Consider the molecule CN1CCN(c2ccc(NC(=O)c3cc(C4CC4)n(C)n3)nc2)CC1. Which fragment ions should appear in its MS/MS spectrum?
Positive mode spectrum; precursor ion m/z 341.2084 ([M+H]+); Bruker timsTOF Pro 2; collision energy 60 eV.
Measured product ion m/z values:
major: 149.072 [C8H9N2O+]
moderate: 80.050 [C5H6N+]	148.088 [C8H10N3+]	162.067 [C8H8N3O+]
minor: 81.045 [C4H5N2+]	81.058 [C5H7N+]	93.058 [C6H7N+]	94.066	97.077 [C5H9N2+]	119.061 [C7H7N2+]	121.076 [C7H9N2+]	133.077 [C8H9N2+]	135.092 [C8H11N2+]
Ion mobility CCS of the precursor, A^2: 194.9
